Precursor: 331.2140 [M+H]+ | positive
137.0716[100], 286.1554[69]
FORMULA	C18H26N4O2
FRAGMENTS	286.1554 C16H20N3O2+, 137.0716 C7H9N2O+
SMILES	CCc1c(C(=O)NCC(c2ccc(OC)cc2)N(C)C)cnn1C
NAME	N-[2-(dimethylamino)-2-(4-methoxyphenyl)ethyl]-5-ethyl-1-methyl-1H-pyrazole-4-carboxamide
INSTRUMENT	Bruker timsTOF Pro 2
COLLISION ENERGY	20 eV
CCS	185.7
